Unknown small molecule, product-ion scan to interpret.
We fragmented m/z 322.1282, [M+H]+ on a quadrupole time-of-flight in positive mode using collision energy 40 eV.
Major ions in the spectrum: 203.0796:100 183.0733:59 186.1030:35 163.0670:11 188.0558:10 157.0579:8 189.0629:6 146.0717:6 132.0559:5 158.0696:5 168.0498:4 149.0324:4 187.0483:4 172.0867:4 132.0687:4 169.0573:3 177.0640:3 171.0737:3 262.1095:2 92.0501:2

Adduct [M+H]+ -> M = 322.1282 - 1.0073 = 321.1209 Da
Of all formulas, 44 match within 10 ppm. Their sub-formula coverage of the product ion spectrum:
C10H20N5O5P +2.2 ppm, 90%
C15H14F3N5 +2.5 ppm, 93%
C8H22F2N5O2PS +2.9 ppm, 87%
Scoring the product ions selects C15H14F3N5 (mass error +2.5 ppm, RDBE 10).
Interpreting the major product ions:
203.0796 C9H10F3N2+, loss of C6H5N3
189.0629 C8H8F3N2+, loss of C7H7N3
188.0558 C8H7F3N2+, loss of C7H8N3
186.1030 C11H12N3+, loss of C4H3F3N2
183.0733 C9H9F2N2+, loss of C6H6FN3
163.0670 C9H8FN2+, loss of C6H7F2N3
157.0579 C7H7F2N2+, loss of C8H8FN3
146.0717 C8H8N3+, loss of C7H7F3N2
132.0559 C7H6N3+, loss of C8H9F3N2
Pieces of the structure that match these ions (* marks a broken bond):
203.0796 *CCCC(C*)c1ncc(C(F)(F)F)[nH]1
186.1030 *C1CCCN(c2cc(C#N)ccn2)C1
Assigned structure N#Cc1ccnc(N2CCCC(c3ncc(C(F)(F)F)[nH]3)C2)c1; molecular formula C15H14F3N5.
